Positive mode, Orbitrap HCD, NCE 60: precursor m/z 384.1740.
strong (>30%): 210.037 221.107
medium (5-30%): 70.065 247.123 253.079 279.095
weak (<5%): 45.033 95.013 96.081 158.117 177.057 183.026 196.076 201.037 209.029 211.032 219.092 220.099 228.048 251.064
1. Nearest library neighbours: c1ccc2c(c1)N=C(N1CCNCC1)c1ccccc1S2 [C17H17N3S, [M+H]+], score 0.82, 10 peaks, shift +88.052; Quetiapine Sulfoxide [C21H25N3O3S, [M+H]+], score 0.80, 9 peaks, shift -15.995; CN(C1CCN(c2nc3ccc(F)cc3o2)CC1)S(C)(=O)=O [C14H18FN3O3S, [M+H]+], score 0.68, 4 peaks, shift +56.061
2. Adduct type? [M+H]+
3. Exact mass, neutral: 383.1667
4. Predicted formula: C21H25N3O2S
5. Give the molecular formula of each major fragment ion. 247.123 C17H15N2+, 221.107 C15H13N2+, 210.037 C13H8NS+
6. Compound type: Dibenzothiazepines
7. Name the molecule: quetiapine
8. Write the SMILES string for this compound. OCCOCCN1CCN(C2=Nc3ccccc3Sc3ccccc32)CC1
